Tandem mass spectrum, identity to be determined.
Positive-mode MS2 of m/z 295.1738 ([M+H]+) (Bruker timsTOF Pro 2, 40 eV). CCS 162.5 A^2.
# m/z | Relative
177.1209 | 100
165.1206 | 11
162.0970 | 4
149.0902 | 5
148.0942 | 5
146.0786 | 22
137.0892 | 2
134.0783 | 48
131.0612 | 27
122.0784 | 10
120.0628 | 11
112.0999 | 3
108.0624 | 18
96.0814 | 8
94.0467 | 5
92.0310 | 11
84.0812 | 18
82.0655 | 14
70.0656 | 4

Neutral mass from [M+H]+: 295.1738 - 1.0073 = 294.1665 Da.
My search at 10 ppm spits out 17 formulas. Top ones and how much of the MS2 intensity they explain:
C12H21F3N4O -0.8 ppm, 90%
C14H25ClF2N2 -3.1 ppm, 90%
C15H20F2N4 +3.1 ppm, 98%
C12H24F2N4S -8.3 ppm, 90%
Most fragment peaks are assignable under C15H20F2N4, so it is kept (+3.1 ppm, RDBE 7).
Candidate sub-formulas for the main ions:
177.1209 C8H15F2N2+, loss of C7H6N2
146.0786 C7H10F2N+, loss of C8H11N3
134.0783 C6H10F2N+, loss of C9H11N3
131.0612 C8H7N2+, loss of C7H14F2N2
120.0628 C5H8F2N+, loss of C10H13N3
108.0624 C4H8F2N+, loss of C11H13N3
92.0310 C3H4F2N+, loss of C12H17N3
84.0812 C5H10N+, loss of C10H11F2N3
82.0655 C5H8N+, loss of C10H13F2N3
Pretty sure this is FC(F)CN1CCCN(Cc2nc3ccccc3[nH]2)CC1 - formula checks out as C15H20F2N4.
